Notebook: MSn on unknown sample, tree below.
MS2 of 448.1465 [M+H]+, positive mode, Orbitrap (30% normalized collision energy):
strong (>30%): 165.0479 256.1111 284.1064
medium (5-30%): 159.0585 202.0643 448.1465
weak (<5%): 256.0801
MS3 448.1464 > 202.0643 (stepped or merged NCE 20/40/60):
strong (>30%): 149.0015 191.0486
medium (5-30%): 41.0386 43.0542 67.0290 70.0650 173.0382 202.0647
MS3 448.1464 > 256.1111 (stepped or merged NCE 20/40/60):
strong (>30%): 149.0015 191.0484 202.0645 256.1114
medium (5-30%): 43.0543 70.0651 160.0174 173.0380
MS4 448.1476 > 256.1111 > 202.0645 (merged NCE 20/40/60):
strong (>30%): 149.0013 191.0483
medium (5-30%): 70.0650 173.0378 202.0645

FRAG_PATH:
C20H26N5O3S2+ -(C13H14N2OS)-> C7H12N3O2S+
C20H26N5O3S2+ -(C9H8N2OS)-> C11H18N3O2S+ -(C4H6)-> C7H12N3O2S+
formula	C20H25N5O3S2
smiles	C1CN(S(=O)(=O)c2cn(C(C)C)cn2)CCC1C(=O)Nc1nc2ccc(C)cc2s1
name	N-(6-METHYL-1,3-BENZOTHIAZOL-2-YL)-1-{[1-(PROPAN-2-YL)-1H-IMIDAZOL-4-YL]SULFONYL}PIPERIDINE-4-CARBOXAMIDE
